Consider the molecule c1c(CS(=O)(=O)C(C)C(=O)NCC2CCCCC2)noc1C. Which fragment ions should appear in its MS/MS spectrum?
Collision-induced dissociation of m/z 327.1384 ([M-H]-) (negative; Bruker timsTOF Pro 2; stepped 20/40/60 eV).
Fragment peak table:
+++ (> 30 %): [205.135, 232.101, 221.167, 168.139]
++ (5–30 %): [263.175, 124.077, 109.054, 327.139, 231.097, 122.060, 245.166, 108.046]
